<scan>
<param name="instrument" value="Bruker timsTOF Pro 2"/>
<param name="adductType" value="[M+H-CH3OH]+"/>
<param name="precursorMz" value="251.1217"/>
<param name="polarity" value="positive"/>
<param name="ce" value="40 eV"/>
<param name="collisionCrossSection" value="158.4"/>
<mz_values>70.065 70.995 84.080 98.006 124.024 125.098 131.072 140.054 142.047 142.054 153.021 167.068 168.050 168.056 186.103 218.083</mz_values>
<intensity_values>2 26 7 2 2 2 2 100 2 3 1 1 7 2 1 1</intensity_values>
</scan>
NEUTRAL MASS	282.1402
PRECURSOR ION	C13H19N2OS+
FRAGMENTS	168.050 C8H10NOS+; 140.054 C7H10NS+
FORMULA	C14H22N2O2S
RDBE	5
GROUPS	amide; methoxy; thiazole
SMILES	COC1(CNC(=O)Cc2csc(C(C)C)n2)CCC1
